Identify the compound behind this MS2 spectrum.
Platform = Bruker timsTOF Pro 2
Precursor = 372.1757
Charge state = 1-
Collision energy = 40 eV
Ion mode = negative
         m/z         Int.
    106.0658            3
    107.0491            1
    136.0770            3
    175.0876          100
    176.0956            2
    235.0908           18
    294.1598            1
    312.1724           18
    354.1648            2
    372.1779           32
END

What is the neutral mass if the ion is [M-H]-? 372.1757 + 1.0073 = 373.1830 Da.
Note: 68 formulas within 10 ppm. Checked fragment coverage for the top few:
C20H27N3O2S +1.5 ppm, 100%
C15H22F3N7O -2.2 ppm, 100%
C17H25F2N3O4 +4.5 ppm, 100%
Peak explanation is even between C20H27N3O2S and C15H22F3N7O. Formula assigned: C20H27N3O2S (+1.5 ppm, RDBE 9).
Here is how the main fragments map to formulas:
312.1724 C18H22N3O2-, loss of C2H4S
235.0908 C12H15N2OS-, loss of C8H11NO
175.0876 C10H11N2O-, loss of C10H15NOS
136.0770 C8H10NO-, loss of C12H16N2OS
Q: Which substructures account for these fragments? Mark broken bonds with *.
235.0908 *Nc1cccc(C(=O)N2CCSCC2)c1C
136.0770 *C(=O)C1CC12CCNCC2
Annotation: Cc1c(NC(=O)C2CC23CCNCC3)cccc1C(=O)N1CCSCC1, C20H27N3O2S
